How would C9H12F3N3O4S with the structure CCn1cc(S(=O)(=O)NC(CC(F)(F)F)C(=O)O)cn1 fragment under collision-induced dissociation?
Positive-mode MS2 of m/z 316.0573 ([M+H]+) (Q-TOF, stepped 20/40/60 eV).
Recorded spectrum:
strong (>30%): 316.058 [C9H13F3N3O4S+] 159.023
medium (5-30%): 96.069 [C5H8N2+] 130.992 270.052 [C8H11F3N3O2S+] 112.038 [C3H5F3N+]
weak (<5%): 68.037 [C3H4N2+] 95.061 [C5H7N2+] 81.045 [C4H5N2+] 242.021 [C6H7F3N3O2S+] 177.035 69.045 [C3H5N2+] 83.024
CCS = 165.0
